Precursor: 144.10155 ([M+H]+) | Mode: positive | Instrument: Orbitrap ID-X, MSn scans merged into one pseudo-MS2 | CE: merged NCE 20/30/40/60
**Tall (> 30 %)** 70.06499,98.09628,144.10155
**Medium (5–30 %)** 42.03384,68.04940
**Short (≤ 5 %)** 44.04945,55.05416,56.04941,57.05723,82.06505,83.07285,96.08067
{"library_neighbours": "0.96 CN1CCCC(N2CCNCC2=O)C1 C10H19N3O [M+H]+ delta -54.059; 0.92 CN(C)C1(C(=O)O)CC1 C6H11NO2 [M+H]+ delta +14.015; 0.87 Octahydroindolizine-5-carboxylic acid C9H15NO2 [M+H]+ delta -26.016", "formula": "C7H13NO2", "precursor_ion": "C7H14NO2+", "fragments": "98.09628 C6H12N+, 70.06499 C4H8N+, 68.04940 C4H6N+, 42.03384 C2H4N+", "rdbe": "2", "class": "Organic acids and derivatives > Carboxylic acids and derivatives", "smiles": "CN1CCCCC1C(=O)O", "name": "1-Methylpiperidine-2-carboxylic acid", "reported_from": "Erythrochiton brasiliensis"}
